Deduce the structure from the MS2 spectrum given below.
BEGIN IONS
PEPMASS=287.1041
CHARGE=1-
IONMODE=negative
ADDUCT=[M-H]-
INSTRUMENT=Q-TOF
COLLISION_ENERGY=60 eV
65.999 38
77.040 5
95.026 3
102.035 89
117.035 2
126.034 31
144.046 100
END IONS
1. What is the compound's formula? C15H16N2O4
2. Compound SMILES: CC(C)C(NC(=O)c1cc(-c2ccccc2)on1)C(=O)O
